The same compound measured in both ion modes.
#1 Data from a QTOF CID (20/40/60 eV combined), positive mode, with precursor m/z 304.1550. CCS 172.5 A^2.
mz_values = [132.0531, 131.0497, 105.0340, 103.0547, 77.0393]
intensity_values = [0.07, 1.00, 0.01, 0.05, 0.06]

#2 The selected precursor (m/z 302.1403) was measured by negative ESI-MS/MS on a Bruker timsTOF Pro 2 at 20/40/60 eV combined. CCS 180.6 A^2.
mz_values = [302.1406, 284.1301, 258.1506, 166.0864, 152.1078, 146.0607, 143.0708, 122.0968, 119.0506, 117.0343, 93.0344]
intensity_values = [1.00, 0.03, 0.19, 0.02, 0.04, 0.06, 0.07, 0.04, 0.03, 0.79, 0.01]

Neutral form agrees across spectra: 303.1477 from 304.1550 as [M+H]+, 303.1476 from 302.1403 as [M-H]-.
Top-ranked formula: C17H21NO4. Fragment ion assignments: from the [M-H]- precursor, 258.1506 C16H20NO2-, 152.1078 C9H14NO-, 146.0607 C9H8NO-, 143.0708 C7H11O3-, 117.0343 C8H5O-. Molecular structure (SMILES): O=C(O)C(CNCc1cc2ccccc2o1)C1CCOCC1.
